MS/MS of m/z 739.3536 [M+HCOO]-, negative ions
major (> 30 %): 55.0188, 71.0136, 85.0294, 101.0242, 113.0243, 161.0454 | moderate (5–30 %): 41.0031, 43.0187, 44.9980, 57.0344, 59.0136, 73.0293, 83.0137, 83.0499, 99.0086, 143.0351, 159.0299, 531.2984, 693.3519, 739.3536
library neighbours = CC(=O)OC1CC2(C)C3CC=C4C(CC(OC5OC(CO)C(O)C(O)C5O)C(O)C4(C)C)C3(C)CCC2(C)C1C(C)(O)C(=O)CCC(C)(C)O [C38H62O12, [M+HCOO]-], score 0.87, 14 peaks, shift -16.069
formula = C36H54O13
rdbe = 10
class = Steroid lactones
np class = Terpenoids; Steroids; Cardenolides
smiles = C1(C2=CC(=O)OC2)CCC2(O)C3CCC4CC(OC5CC(OC)C(OC6OC(CO)C(O)C(O)C6O)C(C)O5)CCC4(C=O)C3CCC12C
name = Boivinide c
reported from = Strophanthus boivinii
instrument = Orbitrap ID-X, MSn scans merged into one pseudo-MS2
collision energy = merged NCE 20/30/40/60
